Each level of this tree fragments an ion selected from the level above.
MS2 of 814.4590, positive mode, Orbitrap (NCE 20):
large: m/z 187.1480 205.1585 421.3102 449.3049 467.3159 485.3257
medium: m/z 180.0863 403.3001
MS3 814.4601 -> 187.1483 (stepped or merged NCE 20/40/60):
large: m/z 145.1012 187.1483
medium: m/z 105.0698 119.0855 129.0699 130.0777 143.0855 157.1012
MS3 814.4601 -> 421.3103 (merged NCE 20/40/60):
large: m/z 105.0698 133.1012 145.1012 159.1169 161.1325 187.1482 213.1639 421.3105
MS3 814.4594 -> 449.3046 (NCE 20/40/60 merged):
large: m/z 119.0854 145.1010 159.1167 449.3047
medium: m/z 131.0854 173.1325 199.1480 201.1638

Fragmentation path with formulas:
C41H68NO15+ -(C27H49NO15)-> C14H19+
C41H68NO15+ -(C12H27NO13)-> C29H41O2+
C41H68NO15+ -(C11H27NO12)-> C30H41O3+
1. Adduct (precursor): [M+NH4]+
2. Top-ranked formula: C41H64O15
3. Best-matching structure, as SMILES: CC1(C=O)CCC2(C(=O)OC3OC(CO)C(O)C(O)C3O)CCC3(C)C(=CCC4C5(C)CC(O)C(OC6OCC(O)C(O)C6O)C(C)(CO)C5CCC43C)C2C1
